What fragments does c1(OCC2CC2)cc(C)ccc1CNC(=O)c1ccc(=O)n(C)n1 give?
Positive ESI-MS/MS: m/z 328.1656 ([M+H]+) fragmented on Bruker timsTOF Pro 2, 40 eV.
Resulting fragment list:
105.070=36 = C8H9+
119.086=29 = C9H11+
121.065=100 = C8H9O+
136.076=49 = C8H10NO+
137.035=24 = C6H5N2O2+
147.081=45 = C10H11O+
154.062=39 = C6H8N3O2+
160.089=20
CCS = 189.5
